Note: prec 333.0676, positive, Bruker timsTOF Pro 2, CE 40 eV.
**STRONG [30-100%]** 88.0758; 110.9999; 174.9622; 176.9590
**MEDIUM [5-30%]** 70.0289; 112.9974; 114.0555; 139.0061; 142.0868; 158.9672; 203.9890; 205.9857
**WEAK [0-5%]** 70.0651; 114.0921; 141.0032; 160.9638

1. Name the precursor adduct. [M+H]+
2. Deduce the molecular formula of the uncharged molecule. C13H17ClN2O4S
3. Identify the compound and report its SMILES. O=S(=O)(NCCC(=O)N1CCOCC1)c1ccccc1Cl
